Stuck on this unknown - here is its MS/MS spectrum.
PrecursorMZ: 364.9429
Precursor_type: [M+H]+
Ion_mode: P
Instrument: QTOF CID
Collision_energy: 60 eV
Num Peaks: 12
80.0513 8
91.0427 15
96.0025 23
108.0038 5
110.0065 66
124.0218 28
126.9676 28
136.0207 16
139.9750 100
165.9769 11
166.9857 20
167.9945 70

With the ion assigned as [M+H]+, the free molecule has mass 364.9429 - 1.0073 = 363.9356.
The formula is C14H9BrN2OS2 (+4.6 ppm, RDBE 11).
Assigned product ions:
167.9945 C7H6NS2+, loss of C7H4BrNO
166.9857 C7H5NS2+, loss of C7H5BrNO
165.9769 C7H4NS2+, loss of C7H6BrNO
91.0427 C6H5N+, loss of C8H5BrNOS2
Pretty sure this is O=C(Nc1ccccc1Br)c1cnc(-c2cccs2)s1 - formula checks out as C14H9BrN2OS2.
